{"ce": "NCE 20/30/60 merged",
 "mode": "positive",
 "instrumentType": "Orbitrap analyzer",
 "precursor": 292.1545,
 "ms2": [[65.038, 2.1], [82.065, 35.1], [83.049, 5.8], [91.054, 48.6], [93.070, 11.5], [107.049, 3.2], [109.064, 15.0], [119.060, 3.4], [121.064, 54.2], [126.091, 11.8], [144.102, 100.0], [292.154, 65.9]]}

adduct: [M+H]+
candidate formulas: C16H21NO4 (+0.6 ppm), C9H18F5N5 (-3.5 ppm), C11H22ClN5O2 (+3.5 ppm), C10H22N5O3P (+4.1 ppm); 8 CHNOPSFCl formulas within 5 ppm
formula: C16H21NO4
fragments: 144.102 C7H14NO2+, 121.064 C8H9O+, 109.064 C7H9O+, 91.054 C7H7+, 82.065 C5H8N+
diagnostic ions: 91.054 = benzyl/tropylium
smiles: COc1ccccc1CC(=O)N1CCC(CC(=O)O)CC1
